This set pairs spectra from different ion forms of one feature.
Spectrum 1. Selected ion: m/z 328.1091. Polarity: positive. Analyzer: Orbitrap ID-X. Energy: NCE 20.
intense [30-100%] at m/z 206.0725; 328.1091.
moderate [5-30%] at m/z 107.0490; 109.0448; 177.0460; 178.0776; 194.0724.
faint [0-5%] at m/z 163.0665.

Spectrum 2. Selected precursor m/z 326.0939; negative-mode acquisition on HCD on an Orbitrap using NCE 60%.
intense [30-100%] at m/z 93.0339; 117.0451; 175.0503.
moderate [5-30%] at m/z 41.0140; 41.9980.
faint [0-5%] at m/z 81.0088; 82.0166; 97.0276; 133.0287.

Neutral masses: 327.1018 from 328.1091 as [M+H]+, 327.1012 from 326.0939 as [M-H]-.
Formula: C17H14FN3O3
Fragments: from the [M+H]+ precursor, 206.0725 C10H9FN3O+, 194.0724 C9H9FN3O+, 178.0776 C9H9FN3+, 177.0460 C9H6FN2O+, 107.0490 C7H7O+
Smiles: O=C(COc1ccccc1)Nc1nnc(Cc2ccc(F)cc2)o1
